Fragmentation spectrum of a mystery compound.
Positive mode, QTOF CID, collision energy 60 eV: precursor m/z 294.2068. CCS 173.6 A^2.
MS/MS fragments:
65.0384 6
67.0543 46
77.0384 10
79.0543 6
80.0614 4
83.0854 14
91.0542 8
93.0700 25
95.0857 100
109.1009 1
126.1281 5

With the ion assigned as [M+H]+, the free molecule has mass 294.2068 - 1.0073 = 293.1995.
Formula: C17H27NO3, +1.5 ppm, RDBE 5 (one of 9 candidates at 10 ppm).
Peak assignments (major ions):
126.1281 C8H16N+, loss of C9H12O3
95.0857 C7H11+, loss of C10H17NO3
93.0700 C7H9+, loss of C10H19NO3
91.0542 C7H7+, loss of C10H21NO3
83.0854 C6H11+, loss of C11H17NO3
79.0543 C6H7+, loss of C11H21NO3
77.0384 C6H5+, loss of C11H23NO3
67.0543 C5H7+, loss of C12H21NO3
65.0384 C5H5+, loss of C12H23NO3
Putative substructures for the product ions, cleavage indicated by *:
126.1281 *NC(*)CC1CCCCC1
95.0857 *C1CCC2CC2C1
93.0700 *C1CCC2CC2C1
83.0854 *C1CCCCC1
Identified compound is 2-({bicyclo[4.1.0]heptan-3-yl}formamido)-3-cyclohexylpropanoic acid; C17H27NO3; O=C(NC(CC1CCCCC1)C(=O)O)C1CCC2CC2C1
